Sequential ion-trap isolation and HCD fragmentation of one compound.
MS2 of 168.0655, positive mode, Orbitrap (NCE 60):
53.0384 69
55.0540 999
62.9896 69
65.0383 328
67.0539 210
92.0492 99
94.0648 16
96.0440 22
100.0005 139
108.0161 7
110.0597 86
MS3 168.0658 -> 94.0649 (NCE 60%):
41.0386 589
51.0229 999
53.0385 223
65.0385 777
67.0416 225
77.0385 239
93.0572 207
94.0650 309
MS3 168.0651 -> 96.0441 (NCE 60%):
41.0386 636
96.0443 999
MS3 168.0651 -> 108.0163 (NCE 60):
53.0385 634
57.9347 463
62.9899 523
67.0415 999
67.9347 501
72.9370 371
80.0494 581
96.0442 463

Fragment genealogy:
C8H10NO3+ -(C2H2O3)-> C6H8N+
C8H10NO3+ -(C3H4O2)-> C5H6NO+
Adduct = [M+H]+
Formula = C8H9NO3
Smiles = O=C(O)c1coc(CC2CC2)n1
